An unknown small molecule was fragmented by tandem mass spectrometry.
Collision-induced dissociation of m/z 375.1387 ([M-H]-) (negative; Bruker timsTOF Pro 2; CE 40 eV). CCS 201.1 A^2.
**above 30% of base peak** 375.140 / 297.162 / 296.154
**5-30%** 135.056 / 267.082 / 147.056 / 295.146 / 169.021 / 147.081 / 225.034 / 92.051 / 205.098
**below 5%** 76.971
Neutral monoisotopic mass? 376.1457. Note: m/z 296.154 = C18H20N2O2-. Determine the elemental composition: C19H24N2O4S. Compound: N-(2-benzyl-3-hydroxy-2-methylpropyl)-4-methanesulfonamidobenzamide. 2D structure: CC(CO)(CNC(=O)c1ccc(NS(C)(=O)=O)cc1)Cc1ccccc1.
